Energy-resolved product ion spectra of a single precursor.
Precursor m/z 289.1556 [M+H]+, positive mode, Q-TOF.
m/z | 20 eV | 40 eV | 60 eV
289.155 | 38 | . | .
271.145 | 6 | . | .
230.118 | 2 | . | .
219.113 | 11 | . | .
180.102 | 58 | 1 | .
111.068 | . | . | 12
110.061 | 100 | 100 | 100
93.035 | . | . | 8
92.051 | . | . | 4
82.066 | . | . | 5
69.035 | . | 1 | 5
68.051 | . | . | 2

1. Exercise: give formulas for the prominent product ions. 219.113 C12H15N2O2+; 180.102 C10H14NO2+; 110.061 C6H8NO+
2. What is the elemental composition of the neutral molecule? C16H20N2O3
3. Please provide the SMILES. Cc1nc(COc2cccc(NC(=O)C(C)C)c2)oc1C
